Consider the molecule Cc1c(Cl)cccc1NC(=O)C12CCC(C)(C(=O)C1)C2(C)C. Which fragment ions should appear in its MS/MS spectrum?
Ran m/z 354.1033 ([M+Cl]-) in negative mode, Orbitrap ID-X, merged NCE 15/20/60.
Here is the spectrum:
140.0264 <27> 149.0962 <2> 151.1119 <12> 318.1264 <100> [C18H21ClNO2-] 354.1035 <7>
